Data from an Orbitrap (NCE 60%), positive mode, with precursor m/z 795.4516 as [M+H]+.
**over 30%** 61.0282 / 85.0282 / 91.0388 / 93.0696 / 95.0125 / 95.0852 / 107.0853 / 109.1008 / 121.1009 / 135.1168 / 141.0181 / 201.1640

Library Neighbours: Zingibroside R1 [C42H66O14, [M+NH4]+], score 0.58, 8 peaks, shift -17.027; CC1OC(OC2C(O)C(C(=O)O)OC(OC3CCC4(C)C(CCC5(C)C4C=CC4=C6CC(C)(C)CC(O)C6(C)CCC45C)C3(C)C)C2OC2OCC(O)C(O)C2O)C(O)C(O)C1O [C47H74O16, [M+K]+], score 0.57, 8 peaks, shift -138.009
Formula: C42H66O14
Precursor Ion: C42H67O14+
Class: Lipids and lipid-like molecules > Prenol lipids > Terpene glycosides
Np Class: Terpenoids; Triterpenoids
Smiles: CC1(C)CCC2(C(=O)O)CCC3(C)C(=CCC4C5(C)CCC(OC6OC(C(=O)O)C(O)C(OC7OC(CO)C(O)C(O)C7O)C6O)C(C)(C)C5CCC43C)C2C1
Name: Calenduloside G
Reported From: Aralia elata, Aralia armata
